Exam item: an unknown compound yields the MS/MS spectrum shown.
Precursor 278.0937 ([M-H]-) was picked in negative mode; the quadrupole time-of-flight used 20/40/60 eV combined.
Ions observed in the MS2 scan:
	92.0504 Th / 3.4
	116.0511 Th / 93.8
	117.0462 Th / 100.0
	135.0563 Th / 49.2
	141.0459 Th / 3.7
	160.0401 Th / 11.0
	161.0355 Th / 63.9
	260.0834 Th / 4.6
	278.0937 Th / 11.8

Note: [M-H]- assumed; M = 278.0937 + 1.0073 = 279.1010 Da.
formula_candidates=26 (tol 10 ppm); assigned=C16H13N3O2; error=+0.7 ppm; rdbe=12
Taking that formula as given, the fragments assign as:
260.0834 C16H10N3O-, loss of water (H2O)
161.0355 C8H5N2O2-, loss of C8H7N
135.0563 C7H7N2O-, loss of C9H5NO
117.0462 C7H5N2-, loss of C9H7NO2
116.0511 C8H6N-, loss of C8H6N2O2
Confirmed: NC(=O)c1ccccc1NC(=O)c1c[nH]c2ccccc12 (C16H13N3O2).
